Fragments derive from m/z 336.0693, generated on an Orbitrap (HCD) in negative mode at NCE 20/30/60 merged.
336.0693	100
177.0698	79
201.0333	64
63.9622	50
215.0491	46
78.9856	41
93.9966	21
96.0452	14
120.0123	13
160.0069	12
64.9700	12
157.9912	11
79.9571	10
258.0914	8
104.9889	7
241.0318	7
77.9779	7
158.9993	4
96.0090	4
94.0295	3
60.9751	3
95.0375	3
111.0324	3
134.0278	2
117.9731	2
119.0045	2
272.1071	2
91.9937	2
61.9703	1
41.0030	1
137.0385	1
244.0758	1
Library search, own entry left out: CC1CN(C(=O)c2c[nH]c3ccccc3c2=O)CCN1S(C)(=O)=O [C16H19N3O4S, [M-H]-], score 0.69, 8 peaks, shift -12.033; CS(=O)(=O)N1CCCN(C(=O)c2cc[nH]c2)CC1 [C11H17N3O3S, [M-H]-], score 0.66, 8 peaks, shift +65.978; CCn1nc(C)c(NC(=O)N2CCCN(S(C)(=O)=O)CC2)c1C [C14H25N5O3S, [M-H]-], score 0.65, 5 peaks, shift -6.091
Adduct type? [M-H]-
Determine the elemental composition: C11H19N3O5S2
SMILES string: Cc1cc(CS(=O)(=O)N2CCN(S(C)(=O)=O)C(C)C2)on1
